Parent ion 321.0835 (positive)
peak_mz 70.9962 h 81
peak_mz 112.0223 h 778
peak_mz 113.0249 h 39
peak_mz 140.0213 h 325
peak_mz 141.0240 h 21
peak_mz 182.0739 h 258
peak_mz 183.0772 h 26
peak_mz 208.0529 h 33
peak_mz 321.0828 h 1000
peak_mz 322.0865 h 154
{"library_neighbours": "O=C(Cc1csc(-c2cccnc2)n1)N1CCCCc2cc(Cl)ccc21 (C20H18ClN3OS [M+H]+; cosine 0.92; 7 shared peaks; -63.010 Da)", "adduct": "[M+H]+", "formula": "C16H17ClN2OS", "precursor_ion": "C16H18ClN2OS+", "smiles": "Cc1nc(CC(=O)N2CC(C)(C)c3c(Cl)cccc32)cs1", "instrument": "Bruker timsTOF Pro 2", "collision_energy": "stepped 20/40/60 eV", "ccs": "176.1"}
